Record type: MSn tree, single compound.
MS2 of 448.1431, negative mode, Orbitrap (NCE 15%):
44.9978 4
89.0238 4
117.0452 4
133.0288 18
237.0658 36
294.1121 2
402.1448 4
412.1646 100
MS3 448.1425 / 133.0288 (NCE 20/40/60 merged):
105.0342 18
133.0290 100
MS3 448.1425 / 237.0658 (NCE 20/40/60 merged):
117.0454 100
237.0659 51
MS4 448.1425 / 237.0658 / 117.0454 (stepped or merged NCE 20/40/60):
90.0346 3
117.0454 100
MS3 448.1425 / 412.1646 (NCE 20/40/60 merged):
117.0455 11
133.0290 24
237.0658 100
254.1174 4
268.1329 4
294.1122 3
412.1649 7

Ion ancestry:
C25H23ClN3O3-, minus C17H18ClN3O gives C8H5O2-
C25H23ClN3O3-, minus C11H14ClNO gives C14H9N2O2-, minus C7H4O2 gives C7H5N2-
C25H23ClN3O3-, minus ClH gives C25H22N3O3-
Adduct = [M+Cl]-
Formula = C25H23N3O3
Smiles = C(#N)c1ccc(NC(=O)c2ccccc2OCC(=O)Nc2c(C)cccc2CC)cc1
